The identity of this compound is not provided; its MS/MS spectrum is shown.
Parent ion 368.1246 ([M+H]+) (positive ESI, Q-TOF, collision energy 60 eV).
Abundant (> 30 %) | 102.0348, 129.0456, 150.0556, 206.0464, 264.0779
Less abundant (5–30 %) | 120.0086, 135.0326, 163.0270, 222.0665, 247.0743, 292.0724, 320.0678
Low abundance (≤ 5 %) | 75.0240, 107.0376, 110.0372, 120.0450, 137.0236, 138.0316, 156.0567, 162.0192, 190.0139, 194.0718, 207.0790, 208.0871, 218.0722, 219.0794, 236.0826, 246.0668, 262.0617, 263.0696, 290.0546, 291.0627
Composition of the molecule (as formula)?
C19H17N3O5
Substructure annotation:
ester; amide; methoxy; benzene ring
Inferred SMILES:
COC(=O)c1cc(OC)c(OC)cc1NC(=O)c1cnc2ccccc2n1
